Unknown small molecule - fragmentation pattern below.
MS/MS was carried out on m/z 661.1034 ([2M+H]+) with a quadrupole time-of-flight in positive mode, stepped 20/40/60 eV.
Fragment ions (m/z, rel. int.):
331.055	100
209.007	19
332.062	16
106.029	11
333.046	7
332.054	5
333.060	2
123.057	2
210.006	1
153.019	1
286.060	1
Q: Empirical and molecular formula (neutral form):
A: C16H11FN2O3S
Q: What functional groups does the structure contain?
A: carboxylic acid, amide, benzene ring, pyridine, thiophene, aryl fluoride
Q: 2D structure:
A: O=C(NCc1c(C(=O)O)sc2cccc(F)c12)c1cccnc1
